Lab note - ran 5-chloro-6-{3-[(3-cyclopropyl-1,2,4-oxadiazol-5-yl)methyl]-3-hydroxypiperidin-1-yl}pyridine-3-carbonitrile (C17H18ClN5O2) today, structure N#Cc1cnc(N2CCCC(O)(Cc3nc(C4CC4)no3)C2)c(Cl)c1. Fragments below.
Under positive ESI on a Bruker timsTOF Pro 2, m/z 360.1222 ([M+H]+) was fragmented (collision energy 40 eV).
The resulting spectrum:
```text
154.0173 (32)
166.0170 (134)
192.0328 (32)
204.0327 (28)
219.0424 (35)
230.0488 (38)
232.0644 (999)
247.0745 (132)
```
